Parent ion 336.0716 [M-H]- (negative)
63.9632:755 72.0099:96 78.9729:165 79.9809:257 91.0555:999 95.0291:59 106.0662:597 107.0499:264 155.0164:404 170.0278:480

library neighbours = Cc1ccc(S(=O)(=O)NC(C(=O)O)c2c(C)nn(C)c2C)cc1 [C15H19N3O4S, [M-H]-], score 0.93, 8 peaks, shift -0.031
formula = C16H16FNO4S
fragments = 170.0278 C7H8NO2S-; 155.0164 C7H7O2S-; 91.0555 C7H7-; 79.9809 H2NO2S-; 63.9632 O2S-
smiles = Cc1ccc(S(=O)(=O)NC(Cc2ccc(F)cc2)C(=O)O)cc1
instrument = Bruker timsTOF Pro 2
collision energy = 60 eV
ccs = 177.1
